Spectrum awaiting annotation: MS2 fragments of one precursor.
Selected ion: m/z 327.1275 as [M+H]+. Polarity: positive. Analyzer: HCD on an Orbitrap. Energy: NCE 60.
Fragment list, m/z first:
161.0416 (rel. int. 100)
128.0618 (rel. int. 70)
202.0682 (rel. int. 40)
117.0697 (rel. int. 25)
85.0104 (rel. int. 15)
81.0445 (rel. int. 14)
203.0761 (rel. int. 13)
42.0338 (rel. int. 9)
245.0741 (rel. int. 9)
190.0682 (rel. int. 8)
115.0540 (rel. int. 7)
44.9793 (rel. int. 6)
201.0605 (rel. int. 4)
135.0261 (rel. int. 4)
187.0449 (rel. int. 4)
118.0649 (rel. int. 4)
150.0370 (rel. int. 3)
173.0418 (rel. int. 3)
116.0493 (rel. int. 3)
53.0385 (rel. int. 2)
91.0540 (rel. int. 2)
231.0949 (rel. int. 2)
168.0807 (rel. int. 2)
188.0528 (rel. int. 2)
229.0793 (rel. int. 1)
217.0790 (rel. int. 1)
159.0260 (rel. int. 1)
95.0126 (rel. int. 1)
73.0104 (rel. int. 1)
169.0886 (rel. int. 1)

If [M+H]+ is correct, the neutral compound is 327.1275 - 1.0073 = 326.1202 Da.
At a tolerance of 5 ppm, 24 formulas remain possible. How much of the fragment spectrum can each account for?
C17H18N4OS +0.3 ppm, 100%
C14H19FN4O2S -3.2 ppm, 100%
C15H23N2O2PS -4.8 ppm, 100%
Result: C17H18N4OS (+0.3 ppm, RDBE 11). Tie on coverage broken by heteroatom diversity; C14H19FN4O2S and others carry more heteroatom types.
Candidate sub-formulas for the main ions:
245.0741 C13H13N2OS+, loss of C4H6N2
203.0761 C12H13NS+, loss of C5H6N3O
202.0682 C12H12NS+, loss of C5H7N3O
201.0605 C12H11NS+, loss of C5H8N3O
190.0682 C11H12NS+, loss of C6H7N3O
81.0445 C4H5N2+, loss of C13H14N2OS
42.0338 C2H4N+, loss of C15H15N3OS
Everything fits Cc1ccccc1-c1nc(C)c(CNC(=O)Cn2cccn2)s1, a C17H18N4OS molecule.
